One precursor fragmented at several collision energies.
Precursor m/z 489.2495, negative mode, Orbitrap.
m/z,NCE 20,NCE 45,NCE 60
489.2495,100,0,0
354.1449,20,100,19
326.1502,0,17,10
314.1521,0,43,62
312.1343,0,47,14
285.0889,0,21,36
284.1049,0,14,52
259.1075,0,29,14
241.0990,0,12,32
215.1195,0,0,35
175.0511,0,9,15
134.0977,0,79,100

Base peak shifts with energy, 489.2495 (C28H33N4O4-) first, then 134.0977 (C9H12N-) at the top of the ramp.
{"adduct": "[M-H]-", "formula": "C28H34N4O4", "smiles": "CC(C)c1ccc(NC(=O)CN2C(=O)C3CCCCN3c3ccc(C(=O)N4CCOCC4)cc32)cc1"}
